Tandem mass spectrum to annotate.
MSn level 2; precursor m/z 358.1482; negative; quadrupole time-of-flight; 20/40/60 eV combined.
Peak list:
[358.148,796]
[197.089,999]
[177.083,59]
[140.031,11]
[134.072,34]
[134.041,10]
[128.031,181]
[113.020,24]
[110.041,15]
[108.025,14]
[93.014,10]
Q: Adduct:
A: [M-H]-
Q: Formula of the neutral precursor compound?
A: C18H19F2N5O
Q: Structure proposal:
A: O=C(Nc1cnc(C2CC2)nc1)N1CCN(c2cc(F)ccc2F)CC1
